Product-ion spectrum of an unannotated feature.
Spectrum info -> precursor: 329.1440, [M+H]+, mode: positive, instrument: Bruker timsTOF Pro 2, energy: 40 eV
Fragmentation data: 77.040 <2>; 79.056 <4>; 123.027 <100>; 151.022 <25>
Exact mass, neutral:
328.1358
Interpret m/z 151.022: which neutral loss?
C9H14N4
Elemental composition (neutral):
C17H20N4OS
SMILES:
c1ccnnc1NC1CCN(C(=O)c2sccc2C2CC2)CC1
